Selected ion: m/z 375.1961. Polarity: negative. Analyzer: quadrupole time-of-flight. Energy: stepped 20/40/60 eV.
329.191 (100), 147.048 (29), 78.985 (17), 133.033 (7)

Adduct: [M+HCOO]-
Formula: C16H30N2O3S
Smiles: CC(C)C1CCN(C(=O)NCCS(=O)(=O)CC2CCC2)CC1
